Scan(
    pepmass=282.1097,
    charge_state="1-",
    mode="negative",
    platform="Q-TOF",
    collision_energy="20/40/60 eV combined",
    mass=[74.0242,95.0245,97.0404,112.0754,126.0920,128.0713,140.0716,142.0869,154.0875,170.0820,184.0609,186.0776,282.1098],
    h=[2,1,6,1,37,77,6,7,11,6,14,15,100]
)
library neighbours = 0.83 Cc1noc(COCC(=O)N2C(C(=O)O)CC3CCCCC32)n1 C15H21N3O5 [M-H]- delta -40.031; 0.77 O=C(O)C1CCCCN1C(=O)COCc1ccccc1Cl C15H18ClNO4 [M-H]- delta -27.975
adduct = [M-H]-
candidate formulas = C12H17N3O5 (+0.6 ppm), C18H15F2N (-1.0 ppm), C10H22NO6P (-5.3 ppm), C12H20ClF2NO2 (+6.8 ppm); 23 CHNOPSFCl formulas within 10 ppm
formula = C12H17N3O5
smiles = Cc1noc(COCC(=O)N2CCCC(C(=O)O)C2)n1
